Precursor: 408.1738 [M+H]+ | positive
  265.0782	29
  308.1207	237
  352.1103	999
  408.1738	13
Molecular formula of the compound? C20H23F2N3O4. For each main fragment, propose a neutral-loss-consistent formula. 352.1103 C16H16F2N3O4+; 308.1207 C15H16F2N3O2+. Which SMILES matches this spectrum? C1CN(C(=O)OC(C)(C)C)CCN1C(=O)c1cc(OC)c2cc(F)cc(F)c2n1. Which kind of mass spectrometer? Orbitrap ID-X. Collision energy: NCE 15%.
